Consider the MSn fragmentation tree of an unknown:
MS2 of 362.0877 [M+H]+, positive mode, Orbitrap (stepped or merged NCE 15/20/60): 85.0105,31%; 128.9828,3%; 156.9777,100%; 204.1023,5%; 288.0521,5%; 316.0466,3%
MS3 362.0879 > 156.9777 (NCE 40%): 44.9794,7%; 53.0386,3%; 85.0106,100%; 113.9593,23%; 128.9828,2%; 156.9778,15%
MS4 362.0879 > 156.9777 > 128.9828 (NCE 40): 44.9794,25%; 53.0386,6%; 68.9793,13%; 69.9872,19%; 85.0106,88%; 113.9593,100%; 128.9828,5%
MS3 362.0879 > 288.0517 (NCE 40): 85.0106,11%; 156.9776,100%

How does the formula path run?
C18H20NO3S2+ -(C12H15NO2)-> C6H5OS2+ -(CO)-> C5H5S2+
C18H20NO3S2+ -(C3H6O2)-> C15H14NOS2+
{"formula": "C18H19NO3S2", "smiles": "CCOC(=O)C1Cc2ccccc2CN1C(=O)c1ccc(SC)s1"}
